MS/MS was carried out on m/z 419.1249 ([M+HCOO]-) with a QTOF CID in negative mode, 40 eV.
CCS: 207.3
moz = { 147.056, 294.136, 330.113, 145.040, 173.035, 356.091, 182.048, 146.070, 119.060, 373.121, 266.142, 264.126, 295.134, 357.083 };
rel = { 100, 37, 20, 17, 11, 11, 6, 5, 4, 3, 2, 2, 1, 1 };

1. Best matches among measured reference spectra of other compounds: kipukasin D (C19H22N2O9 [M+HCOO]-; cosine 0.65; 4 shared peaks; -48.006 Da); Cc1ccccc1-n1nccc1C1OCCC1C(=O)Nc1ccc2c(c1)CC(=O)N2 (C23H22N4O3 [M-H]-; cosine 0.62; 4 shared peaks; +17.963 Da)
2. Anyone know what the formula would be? C17H19ClN6O2
3. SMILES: NC(=O)Nc1cccc(CNC(=O)c2nc(N3CCCC3)ncc2Cl)c1
4. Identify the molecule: N-{[3-(carbamoylamino)phenyl]methyl}-5-chloro-2-(pyrrolidin-1-yl)pyrimidine-4-carboxamide
